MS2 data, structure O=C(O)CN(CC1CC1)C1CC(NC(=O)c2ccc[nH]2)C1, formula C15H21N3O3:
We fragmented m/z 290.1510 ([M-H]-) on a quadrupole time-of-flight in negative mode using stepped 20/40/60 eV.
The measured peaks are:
**BIG PEAKS [above 30% of base peak]** 128.0719 [C6H10NO2-]	290.1519 [C15H20N3O3-]
**MID-SIZE PEAKS [5-30%]** 109.0414 [C5H5N2O-]	135.0565 [C7H7N2O-]	154.0876 [C8H12NO2-]	161.0723 [C9H9N2O-]	180.1037 [C10H14NO2-]	197.1299 [C10H17N2O2-]	246.1618 [C14H20N3O-]
**SMALL PEAKS [below 5%]** 91.0311 [C5H3N2-]	191.1070
Ion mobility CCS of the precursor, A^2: 169.2
